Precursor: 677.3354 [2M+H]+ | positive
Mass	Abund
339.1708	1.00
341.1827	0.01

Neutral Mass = 338.1630
Formula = C20H22N2O3
Precursor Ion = C40H45N4O6+
Fragments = 339.1708 C20H23N2O3+
Instrument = Bruker timsTOF Pro 2
Collision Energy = 20 eV
Ccs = 260.1
